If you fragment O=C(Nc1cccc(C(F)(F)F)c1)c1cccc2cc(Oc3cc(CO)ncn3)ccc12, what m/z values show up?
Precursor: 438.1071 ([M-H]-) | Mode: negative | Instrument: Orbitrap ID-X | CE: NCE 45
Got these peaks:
intense (> 30 %): 143.0503
moderate (5–30 %): 95.0251 / 125.0357 / 160.0381 / 186.0172 / 221.0717 / 330.0737 / 438.1057
faint (≤ 5 %): 166.0110 / 408.0950
